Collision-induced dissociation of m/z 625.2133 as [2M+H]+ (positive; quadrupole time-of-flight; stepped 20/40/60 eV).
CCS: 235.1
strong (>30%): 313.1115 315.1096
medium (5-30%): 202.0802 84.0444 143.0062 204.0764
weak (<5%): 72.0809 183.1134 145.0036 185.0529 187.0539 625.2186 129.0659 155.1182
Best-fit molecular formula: C15H18ClFN2O2
Product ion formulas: 313.1115 C15H19ClFN2O2+; 84.0444 C4H6NO+; 72.0809 C4H10N+
Identify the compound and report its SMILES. CC(C)(CNC(=O)C1CCC(=O)N1)c1c(F)cccc1Cl
Annotated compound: N-[2-(2-chloro-6-fluorophenyl)-2-methylpropyl]-5-oxopyrrolidine-2-carboxamide
